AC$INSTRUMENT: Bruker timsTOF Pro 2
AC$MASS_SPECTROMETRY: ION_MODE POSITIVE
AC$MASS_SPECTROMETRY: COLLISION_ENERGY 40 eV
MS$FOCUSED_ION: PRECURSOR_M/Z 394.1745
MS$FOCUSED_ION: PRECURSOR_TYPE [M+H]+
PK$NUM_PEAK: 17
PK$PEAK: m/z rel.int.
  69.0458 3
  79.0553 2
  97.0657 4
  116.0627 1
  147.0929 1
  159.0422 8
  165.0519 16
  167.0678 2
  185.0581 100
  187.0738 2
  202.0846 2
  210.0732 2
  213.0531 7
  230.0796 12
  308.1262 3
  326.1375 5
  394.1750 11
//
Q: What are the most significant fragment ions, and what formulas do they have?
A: 326.1375 C17H19F3NO2+; 230.0796 C11H11F3NO+; 213.0531 C11H8F3O+; 185.0581 C10H8F3+; 159.0422 C8H6F3+
Q: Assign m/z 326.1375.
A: C17H19F3NO2+
Q: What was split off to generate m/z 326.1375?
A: C3H4N2
Q: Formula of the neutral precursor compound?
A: C20H22F3N3O2
Q: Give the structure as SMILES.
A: O=C(NC1CC(Cn2ccnc2)CC1O)C1(c2cccc(C(F)(F)F)c2)CC1
